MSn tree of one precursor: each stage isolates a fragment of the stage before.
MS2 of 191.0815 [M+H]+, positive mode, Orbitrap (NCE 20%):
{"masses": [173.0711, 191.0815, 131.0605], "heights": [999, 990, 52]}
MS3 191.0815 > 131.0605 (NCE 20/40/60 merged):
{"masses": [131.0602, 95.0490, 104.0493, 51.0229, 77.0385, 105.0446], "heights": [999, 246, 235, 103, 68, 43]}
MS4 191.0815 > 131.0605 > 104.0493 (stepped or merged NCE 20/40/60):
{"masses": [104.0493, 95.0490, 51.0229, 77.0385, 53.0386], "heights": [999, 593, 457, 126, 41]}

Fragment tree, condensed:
C10H11N2O2+ -(C2H4O2)-> C8H7N2+ -(CHN)-> C7H6N+
{"formula": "C10H10N2O2", "name": "Procodazole", "smiles": "O=C(O)CCc1nc2ccccc2[nH]1"}
